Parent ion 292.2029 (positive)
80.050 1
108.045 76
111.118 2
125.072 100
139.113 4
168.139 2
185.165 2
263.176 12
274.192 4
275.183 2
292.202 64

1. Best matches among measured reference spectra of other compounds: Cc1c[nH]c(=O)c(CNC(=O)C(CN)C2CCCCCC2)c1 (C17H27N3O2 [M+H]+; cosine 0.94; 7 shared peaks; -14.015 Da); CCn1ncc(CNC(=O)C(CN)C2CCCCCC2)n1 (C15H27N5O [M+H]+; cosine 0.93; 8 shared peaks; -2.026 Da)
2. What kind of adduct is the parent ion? [M+H]+
3. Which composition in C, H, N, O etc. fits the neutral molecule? C16H25N3O2
4. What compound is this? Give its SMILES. NCC(C(=O)NCc1ccc[nH]c1=O)C1CCCCCC1
5. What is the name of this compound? 3-amino-2-cycloheptyl-N-[(2-oxo-1,2-dihydropyridin-3-yl)methyl]propanamide
6. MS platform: Bruker timsTOF Pro 2
7. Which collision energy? 20 eV
